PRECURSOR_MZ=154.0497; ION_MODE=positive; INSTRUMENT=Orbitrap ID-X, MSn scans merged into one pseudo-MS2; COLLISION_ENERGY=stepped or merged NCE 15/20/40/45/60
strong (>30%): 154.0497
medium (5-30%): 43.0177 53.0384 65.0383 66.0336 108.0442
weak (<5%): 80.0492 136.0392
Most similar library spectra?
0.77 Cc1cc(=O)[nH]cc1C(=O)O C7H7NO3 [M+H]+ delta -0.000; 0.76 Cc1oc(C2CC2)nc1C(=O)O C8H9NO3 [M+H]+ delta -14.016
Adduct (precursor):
[M+H]+
Exact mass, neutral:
153.0426
Possible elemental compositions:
C5H9F2NS (+0.3 ppm), C7H7NO3 (-1.1 ppm)
Which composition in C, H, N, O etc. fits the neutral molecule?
C7H7NO3
SMILES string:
Cc1cc(C(=O)O)cc(=O)[nH]1
Best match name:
2-Hydroxy-6-methylisonicotinic acid
